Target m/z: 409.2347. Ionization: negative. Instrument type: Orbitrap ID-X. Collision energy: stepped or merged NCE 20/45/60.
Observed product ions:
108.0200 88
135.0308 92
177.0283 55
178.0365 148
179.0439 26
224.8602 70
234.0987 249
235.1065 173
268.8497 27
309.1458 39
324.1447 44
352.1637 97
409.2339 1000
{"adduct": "[M-H]-", "candidate_formulas": "C20H40FO3PS (0.0 ppm), C17H31ClN10 (-0.5 ppm), C21H34N2O6 (+0.7 ppm), C22H30N6O2 (-2.6 ppm); 32 CHNOPSFCl formulas within 5 ppm", "formula": "C22H30N6O2", "fragments": "235.1065 C10H13N5O2-, 234.0987 C10H12N5O2-, 178.0365 C6H4N5O2-", "rdbe": "11", "class": "Organoheterocyclic compounds / Pteridines and derivatives", "groups": "lactam; tertiary amine; benzene ring; pyrrolidine; pyrimidine", "name": "Vesatolimod", "smiles": "CCCCOc1nc(N)c2c(n1)N(Cc1cccc(CN3CCCC3)c1)CC(=O)N2"}
